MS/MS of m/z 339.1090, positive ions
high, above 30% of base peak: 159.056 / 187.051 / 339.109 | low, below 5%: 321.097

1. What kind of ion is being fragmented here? [M+H]+
2. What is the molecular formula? C17H14N4O4
3. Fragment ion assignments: 321.097 C17H13N4O3+; 187.051 C10H7N2O2+; 159.056 C9H7N2O+
4. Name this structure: N-(2-methyl-3-nitrophenyl)-2-(4-oxo-3,4-dihydrophthalazin-1-yl)acetamide
5. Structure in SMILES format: Cc1c(NC(=O)Cc2n[nH]c(=O)c3ccccc23)cccc1[N+](=O)[O-]
6. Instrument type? Bruker timsTOF Pro 2
7. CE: 20 eV
8. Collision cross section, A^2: 184.6
